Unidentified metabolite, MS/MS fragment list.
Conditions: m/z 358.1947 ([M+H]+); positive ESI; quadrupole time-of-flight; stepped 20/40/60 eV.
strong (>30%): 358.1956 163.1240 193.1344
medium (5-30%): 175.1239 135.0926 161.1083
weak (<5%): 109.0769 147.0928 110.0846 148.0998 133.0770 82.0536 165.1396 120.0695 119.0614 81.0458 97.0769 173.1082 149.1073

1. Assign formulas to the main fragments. 148.0998 C9H12N2+, 110.0846 C6H10N2+
2. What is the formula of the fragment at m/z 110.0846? C6H10N2+
3. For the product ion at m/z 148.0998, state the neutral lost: C8H14F2NO3
4. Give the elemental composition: C17H25F2N3O3
5. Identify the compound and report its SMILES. CCn1ccnc1C(NC(=O)C(F)(F)C1(O)CCC1)C1CCOCC1
6. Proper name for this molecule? N-[(1-ethyl-1H-imidazol-2-yl)(oxan-4-yl)methyl]-2,2-difluoro-2-(1-hydroxycyclobutyl)acetamide
